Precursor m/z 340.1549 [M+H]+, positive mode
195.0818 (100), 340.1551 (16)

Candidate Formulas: C13H21N7O2S (-0.4 ppm), C20H21NO4 (+1.7 ppm), C14H22N5O3P (+4.7 ppm); 46 CHNOPSFCl formulas within 10 ppm
Formula: C20H21NO4
Fragments: 195.0818 C14H11O+
Smiles: O=C(O)CC1CN(C(=O)c2ccccc2Cc2ccccc2)CCO1
Name: 2-[4-(2-benzylbenzoyl)morpholin-2-yl]acetic acid
Instrument: Bruker timsTOF Pro 2
Collision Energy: 20 eV
Ccs: 174.9
